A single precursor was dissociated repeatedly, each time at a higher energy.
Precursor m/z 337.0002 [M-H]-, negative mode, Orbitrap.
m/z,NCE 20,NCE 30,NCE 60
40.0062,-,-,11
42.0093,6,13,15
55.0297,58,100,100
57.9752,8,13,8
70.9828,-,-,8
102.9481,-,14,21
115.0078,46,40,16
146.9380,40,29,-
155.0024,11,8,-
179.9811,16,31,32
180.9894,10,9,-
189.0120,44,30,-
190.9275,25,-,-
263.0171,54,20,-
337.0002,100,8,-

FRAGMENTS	155.0024 C4H3N4OS-; 115.0078 C2H3N4S-; 57.9752 CNS-
FORMULA	C11H10N6OS3
SMILES	Cn1nnnc1SCC(=O)Nc1nc(-c2cccs2)cs1
